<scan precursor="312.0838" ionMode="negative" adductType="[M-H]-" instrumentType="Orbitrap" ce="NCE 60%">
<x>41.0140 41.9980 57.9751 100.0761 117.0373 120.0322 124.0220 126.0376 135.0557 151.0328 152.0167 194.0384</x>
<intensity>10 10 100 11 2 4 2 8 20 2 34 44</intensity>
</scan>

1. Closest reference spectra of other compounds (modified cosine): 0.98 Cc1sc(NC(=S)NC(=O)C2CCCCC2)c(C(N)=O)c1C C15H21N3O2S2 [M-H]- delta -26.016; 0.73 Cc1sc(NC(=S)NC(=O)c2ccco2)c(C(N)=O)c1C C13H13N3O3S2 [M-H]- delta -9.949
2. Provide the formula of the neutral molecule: C13H19N3O2S2
3. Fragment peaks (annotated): 152.0167 C7H6NOS-; 126.0376 C6H8NS-; 100.0761 C5H10NO-; 57.9751 CNS-; 41.9980 CNO-
4. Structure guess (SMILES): Cc1c(C)sc(NC(=S)NC(=O)CC(C)C)c1C(N)=O
5. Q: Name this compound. 4,5-dimethyl-2-{[(3-methylbutanoyl)carbamothioyl]amino}thiophene-3-carboxamide
